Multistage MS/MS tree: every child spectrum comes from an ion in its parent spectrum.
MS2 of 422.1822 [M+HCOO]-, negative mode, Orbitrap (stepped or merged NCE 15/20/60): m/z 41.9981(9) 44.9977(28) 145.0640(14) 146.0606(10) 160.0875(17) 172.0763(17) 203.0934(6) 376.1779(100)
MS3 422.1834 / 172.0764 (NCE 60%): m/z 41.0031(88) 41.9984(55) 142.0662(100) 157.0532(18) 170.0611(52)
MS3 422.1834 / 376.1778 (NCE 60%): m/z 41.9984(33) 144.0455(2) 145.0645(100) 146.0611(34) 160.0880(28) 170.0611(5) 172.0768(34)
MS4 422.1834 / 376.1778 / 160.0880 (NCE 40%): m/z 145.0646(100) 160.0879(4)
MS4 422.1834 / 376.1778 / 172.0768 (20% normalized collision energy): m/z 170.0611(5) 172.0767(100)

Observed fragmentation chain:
C22H24N5O4-, minus C11H14N4O3 gives C11H10NO-
C22H24N5O4-, minus CH2O2 gives C21H22N5O2-, minus C12H12N2O2 gives C9H10N3-
C22H24N5O4-, minus CH2O2 gives C21H22N5O2-, minus C10H12N4O gives C11H10NO-
What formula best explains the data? C21H23N5O2. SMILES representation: Cc1nc2c(cc1C(=O)NC(C)c1ccc3c(c1)CCC(=O)N3)c(C)nn2C.
